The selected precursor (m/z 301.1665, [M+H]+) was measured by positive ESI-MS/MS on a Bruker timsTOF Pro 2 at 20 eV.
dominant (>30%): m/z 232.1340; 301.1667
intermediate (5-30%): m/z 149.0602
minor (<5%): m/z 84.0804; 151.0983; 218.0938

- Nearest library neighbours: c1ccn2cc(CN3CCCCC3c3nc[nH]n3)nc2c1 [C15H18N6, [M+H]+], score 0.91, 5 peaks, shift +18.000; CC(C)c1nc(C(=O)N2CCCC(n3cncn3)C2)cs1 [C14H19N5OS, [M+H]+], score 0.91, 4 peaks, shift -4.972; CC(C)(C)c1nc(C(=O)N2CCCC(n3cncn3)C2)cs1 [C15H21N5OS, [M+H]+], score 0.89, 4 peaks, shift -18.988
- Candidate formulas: C16H20N4O2 (+2.0 ppm), C15H25ClN2O2 (-4.1 ppm), C13H24N4O2S (-9.2 ppm); 25 CHNOPSFCl formulas within 10 ppm
- Neutral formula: C16H20N4O2
- Formula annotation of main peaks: 232.1340 C14H18NO2+, 149.0602 C9H9O2+
- Structure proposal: COC(=O)c1ccc(CN2CCCCC2c2nnc[nH]2)cc1
